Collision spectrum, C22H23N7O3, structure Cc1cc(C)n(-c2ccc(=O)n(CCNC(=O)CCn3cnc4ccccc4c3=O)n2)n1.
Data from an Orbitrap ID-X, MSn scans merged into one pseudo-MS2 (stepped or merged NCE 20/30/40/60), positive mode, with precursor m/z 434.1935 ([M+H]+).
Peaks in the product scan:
#m/z  intensidad
434.193  544
288.146  382
217.108  519
201.066  797
191.093  88
149.071  46
147.055  999
130.040  86
130.029  108
129.045  71
120.044  77
104.049  109
98.060  482
97.076  168
92.049  219
77.038  56
75.023  53
65.038  223
55.018  831
44.049  50
